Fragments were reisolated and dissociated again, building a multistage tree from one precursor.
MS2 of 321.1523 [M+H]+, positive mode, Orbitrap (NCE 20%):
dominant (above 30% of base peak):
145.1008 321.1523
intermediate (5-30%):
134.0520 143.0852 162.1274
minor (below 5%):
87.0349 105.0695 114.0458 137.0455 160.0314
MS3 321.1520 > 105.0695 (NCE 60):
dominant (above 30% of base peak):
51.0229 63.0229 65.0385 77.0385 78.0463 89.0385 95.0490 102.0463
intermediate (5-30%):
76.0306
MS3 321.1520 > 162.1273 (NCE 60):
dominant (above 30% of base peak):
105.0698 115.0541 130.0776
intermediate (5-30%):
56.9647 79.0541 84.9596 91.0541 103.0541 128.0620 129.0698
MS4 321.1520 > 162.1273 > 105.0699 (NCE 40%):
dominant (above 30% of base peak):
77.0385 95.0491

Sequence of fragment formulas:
C16H19F2N4O+ -(C8H10F2N4O)-> C8H9+
C16H19F2N4O+ -(C5H3F2N3O)-> C11H16N+ -(C3H7N)-> C8H9+
Elemental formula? C16H18F2N4O
Structure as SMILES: Cc1ccccc1CC1CN(C(=O)Nc2cnn(C(F)F)c2)C1
